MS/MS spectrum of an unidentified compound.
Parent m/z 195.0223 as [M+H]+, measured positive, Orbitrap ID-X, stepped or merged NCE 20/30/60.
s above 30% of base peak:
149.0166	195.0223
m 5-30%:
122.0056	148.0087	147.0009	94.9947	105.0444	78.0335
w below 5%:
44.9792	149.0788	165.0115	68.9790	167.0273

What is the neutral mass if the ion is [M+H]+? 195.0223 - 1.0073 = 194.0150 Da.
4 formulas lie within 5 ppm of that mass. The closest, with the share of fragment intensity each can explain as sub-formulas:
C8H6N2O2S +0.1 ppm, 99%
C7H8ClFO3 +2.2 ppm, 68%
C8H3F5 -2.4 ppm, 0%
Chosen: C8H6N2O2S. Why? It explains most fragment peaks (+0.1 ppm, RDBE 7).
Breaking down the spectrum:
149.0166 C7H5N2S+, loss of formic acid (or H2O + CO) (CH2O2)
148.0087 C7H4N2S+, loss of CH3O2
147.0009 C7H3N2S+, loss of CH4O2
Fragment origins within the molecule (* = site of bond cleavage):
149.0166 *c1ncnc2c(C)csc12
148.0087 *c1ncnc2c(C)csc12
147.0009 *c1ncnc2c(C)csc12
These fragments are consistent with 7-methylthieno[3,2-d]pyrimidine-4-carboxylic acid, C8H6N2O2S (s1cc(C)c2ncnc(C(=O)O)c12).
